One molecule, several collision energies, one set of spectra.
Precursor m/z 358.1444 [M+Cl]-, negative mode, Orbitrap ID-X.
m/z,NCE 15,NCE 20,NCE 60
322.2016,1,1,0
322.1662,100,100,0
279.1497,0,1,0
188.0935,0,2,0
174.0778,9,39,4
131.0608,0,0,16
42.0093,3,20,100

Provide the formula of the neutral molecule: C18H21N5O. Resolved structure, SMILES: c1cc(-n2nnnc2NCC(O)c2cc(C)cc(C)c2)ccc1C.
